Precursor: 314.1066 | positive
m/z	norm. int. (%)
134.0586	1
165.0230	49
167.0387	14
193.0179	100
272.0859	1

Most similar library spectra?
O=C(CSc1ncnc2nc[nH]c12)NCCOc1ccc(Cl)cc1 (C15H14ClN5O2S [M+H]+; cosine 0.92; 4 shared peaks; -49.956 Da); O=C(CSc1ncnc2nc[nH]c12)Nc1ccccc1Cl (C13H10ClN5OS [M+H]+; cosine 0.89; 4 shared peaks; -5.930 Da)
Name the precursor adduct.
[M+H]+
Which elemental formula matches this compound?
C15H15N5OS
Write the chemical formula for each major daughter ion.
193.0179 C7H5N4OS+; 167.0387 C6H7N4S+; 165.0230 C6H5N4S+
Which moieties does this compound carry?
amide, thioether, benzene ring, imidazole, pyrimidine
Putative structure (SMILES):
Cc1cccc(C)c1NC(=O)CSc1ncnc2nc[nH]c12
Instrument:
Orbitrap ID-X
CE:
30% (normalized)
